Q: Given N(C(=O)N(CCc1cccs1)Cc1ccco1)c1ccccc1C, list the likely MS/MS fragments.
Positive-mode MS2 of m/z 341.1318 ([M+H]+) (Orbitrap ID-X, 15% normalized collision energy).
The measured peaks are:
intense (> 30 %) | 81.033 140.053 273.106 341.132
moderate (5–30 %) | 110.060 111.026 175.087 191.053 208.079
faint (≤ 5 %) | 108.081 120.081 128.053 163.087 166.032 188.107 243.113
